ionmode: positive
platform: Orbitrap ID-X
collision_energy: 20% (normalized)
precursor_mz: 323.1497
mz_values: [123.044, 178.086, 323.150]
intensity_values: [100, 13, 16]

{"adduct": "[M+H]+", "formula": "C18H18N4O2", "precursor_ion": "C18H19N4O2+", "fragments": "178.086 C10H12NO2+; 123.044 C7H7O2+", "groups": "amide, benzene ring, furan", "smiles": "c1(C)oc(C)cc1C(=O)N1CC(n2cc(-c3ccccc3)nn2)C1"}
